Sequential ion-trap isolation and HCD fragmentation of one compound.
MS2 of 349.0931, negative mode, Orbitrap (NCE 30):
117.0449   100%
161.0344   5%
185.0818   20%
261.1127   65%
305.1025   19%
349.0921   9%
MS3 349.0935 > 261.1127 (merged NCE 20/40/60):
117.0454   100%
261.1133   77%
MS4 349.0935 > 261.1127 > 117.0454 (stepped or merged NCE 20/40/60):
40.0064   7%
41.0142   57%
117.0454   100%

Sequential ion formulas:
C18H13N4O4- -(C2O4)-> C16H13N4-
1. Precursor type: [M-H]-
2. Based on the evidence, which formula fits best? C18H14N4O4
3. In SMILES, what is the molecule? O=C(O)c1ccc(Nc2ccnc(Nc3cccc(C(=O)O)c3)n2)cc1
